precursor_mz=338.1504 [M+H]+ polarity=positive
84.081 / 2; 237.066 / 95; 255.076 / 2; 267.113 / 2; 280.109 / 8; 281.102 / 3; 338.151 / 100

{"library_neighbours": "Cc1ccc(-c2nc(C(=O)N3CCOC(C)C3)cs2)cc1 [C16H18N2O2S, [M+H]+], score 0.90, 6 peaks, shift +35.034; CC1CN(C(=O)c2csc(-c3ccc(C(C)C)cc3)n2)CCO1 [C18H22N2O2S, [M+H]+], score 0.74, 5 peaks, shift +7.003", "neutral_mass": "337.1426", "candidate_formulas": "C12H25ClN5O2P (-0.9 ppm), C19H19N3O3 (+1.4 ppm), C17H21F2N3S (+2.1 ppm), C14H19F4N3O2 (+5.3 ppm), C12H24FN5OS2 (+7.4 ppm); 50 CHNOPSFCl formulas within 10 ppm", "formula": "C19H19N3O3", "fragments": "280.109 C16H14N3O2+; 237.066 C14H9N2O2+", "rdbe": "12", "groups": "amide; benzene ring; morpholine; furan; pyrazole", "smiles": "CC1CN(C(=O)c2cc(-c3ccco3)nn2-c2ccccc2)CCO1", "name": "4-[3-(furan-2-yl)-1-phenyl-1H-pyrazole-5-carbonyl]-2-methylmorpholine", "instrument": "Bruker timsTOF Pro 2", "collision_energy": "20 eV", "ccs": "182.1"}
